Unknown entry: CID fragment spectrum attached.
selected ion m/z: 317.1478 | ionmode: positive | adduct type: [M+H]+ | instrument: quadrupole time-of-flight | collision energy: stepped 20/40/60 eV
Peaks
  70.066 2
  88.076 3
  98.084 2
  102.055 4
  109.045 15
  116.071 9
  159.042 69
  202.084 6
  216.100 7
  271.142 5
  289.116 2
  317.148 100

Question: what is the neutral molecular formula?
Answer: C15H19F3N2O2
Question: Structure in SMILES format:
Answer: O=C(O)CN1CCCN(Cc2ccc(C(F)(F)F)cc2)CC1
